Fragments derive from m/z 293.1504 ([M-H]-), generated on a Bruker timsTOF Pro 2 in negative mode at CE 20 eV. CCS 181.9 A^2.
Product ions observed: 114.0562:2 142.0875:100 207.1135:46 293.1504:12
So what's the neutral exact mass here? 294.1580. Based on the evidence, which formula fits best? C15H22N2O4. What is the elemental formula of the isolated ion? C15H21N2O4-. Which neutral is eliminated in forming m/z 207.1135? C4H6O2. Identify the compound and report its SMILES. Cc1noc(C)c1CCC(=O)N(CC(C)C(=O)O)C1CC1.
